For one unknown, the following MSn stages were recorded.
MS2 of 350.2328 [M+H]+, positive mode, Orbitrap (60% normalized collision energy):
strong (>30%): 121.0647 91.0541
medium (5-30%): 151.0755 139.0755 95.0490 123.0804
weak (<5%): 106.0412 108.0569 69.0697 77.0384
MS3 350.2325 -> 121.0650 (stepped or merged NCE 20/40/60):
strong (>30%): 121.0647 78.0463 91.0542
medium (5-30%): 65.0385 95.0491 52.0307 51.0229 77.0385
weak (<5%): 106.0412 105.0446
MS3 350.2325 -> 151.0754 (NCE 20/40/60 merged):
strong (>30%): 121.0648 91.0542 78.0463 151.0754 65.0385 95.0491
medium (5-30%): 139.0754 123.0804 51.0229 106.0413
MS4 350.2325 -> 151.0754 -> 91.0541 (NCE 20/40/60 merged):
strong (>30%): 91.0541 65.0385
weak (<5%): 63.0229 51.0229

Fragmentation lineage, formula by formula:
C20H32NO4+ -(C12H23NO3)-> C8H9O+
C20H32NO4+ -(C11H21NO2)-> C9H11O2+ -(C2H4O2)-> C7H7+
1. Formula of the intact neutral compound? C20H31NO4
2. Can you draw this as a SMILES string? C1CCCC(CC(=O)N(CCO)Cc2cc(OC)ccc2OC)CC1
